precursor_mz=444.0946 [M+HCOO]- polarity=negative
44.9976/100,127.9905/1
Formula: C18H17ClF3N3O2
Smiles: N1(C(=O)c2ccc(C(F)(F)F)nc2)CCC(COc2ccncc2Cl)CC1
Instrument: Orbitrap ID-X
Collision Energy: NCE 60
